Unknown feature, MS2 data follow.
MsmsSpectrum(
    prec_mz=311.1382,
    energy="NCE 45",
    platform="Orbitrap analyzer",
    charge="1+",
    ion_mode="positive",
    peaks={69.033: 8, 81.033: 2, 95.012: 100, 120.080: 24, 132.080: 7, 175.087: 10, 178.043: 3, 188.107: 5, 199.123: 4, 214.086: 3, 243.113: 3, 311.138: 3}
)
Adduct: [M+H]+
Formula: C18H18N2O3
Groups: amide, benzene ring, furan
Smiles: O=C(Nc1ccc2c(c1)CN(C(=O)c1ccco1)CC2)C1CC1
